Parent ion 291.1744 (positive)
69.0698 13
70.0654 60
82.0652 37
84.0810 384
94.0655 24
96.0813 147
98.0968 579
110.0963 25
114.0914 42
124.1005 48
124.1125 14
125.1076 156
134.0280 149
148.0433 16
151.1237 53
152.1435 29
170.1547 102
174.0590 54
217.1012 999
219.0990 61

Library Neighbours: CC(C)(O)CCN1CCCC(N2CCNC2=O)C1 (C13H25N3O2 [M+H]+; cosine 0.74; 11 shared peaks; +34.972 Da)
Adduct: [M+H]+
Formula: C13H26N2O3S
Diagnostic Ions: 84.0810 = tetrahydropyridinium (piperidine type)
Smiles: CC(C)(O)CCN1CCCC(N2CCCS2(=O)=O)C1
Name: 2-[1-(3-hydroxy-3-methylbutyl)piperidin-3-yl]-1lambda6,2-thiazolidine-1,1-dione
Instrument: Bruker timsTOF Pro 2
Collision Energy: 40 eV
Ccs: 164.5
